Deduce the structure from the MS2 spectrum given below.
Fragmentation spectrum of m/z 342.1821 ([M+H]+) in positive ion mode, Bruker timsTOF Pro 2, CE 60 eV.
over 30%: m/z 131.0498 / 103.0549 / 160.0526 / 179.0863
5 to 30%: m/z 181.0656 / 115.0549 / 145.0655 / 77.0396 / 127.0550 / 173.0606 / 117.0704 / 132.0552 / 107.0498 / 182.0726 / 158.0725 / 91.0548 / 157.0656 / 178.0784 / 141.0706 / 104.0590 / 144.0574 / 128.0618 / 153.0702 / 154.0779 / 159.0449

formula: C19H23N3O3
smiles: c1ccc2c(c1)C1(CC1C(=O)NCCc1nc(C)no1)CC(C)(C)O2
